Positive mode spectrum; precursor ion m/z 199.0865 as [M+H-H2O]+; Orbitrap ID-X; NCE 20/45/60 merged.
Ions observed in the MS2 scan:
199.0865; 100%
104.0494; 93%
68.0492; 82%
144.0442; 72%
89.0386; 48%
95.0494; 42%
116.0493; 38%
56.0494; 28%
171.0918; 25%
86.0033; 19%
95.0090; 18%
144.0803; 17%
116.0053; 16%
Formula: C12H12N2O2
Smiles: CCc1[nH]c(-c2ccccc2)nc1C(=O)O
